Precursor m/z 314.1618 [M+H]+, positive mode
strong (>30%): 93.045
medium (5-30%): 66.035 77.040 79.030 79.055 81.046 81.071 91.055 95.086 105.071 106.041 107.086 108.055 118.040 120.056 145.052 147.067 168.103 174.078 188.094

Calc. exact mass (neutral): 313.1539
Possible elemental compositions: C16H19N5O2 (+2.1 ppm), C16H27NOS2 (+3.6 ppm), C10H21F2N5O4 (-5.2 ppm), C9H24FN7S2 (+8.5 ppm), C9H24N5O5P (+9.6 ppm); 28 CHNOPSFCl formulas within 10 ppm
Identify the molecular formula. C16H19N5O2
Label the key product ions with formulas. 168.103 C9H14NO2+; 147.067 C7H7N4+; 120.056 C6H6N3+; 107.086 C8H11+; 105.071 C8H9+; 91.055 C7H7+; 79.055 C6H7+; 77.040 C6H5+
Assigned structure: O=C(O)C1CC2CCC1CN(c1cncc(-n3cccn3)n1)C2
Compound: 3-[6-(1H-pyrazol-1-yl)pyrazin-2-yl]-3-azabicyclo[3.2.2]nonane-6-carboxylic acid
Instrument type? Bruker timsTOF Pro 2
Collision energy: 60 eV
CCS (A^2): 172.4
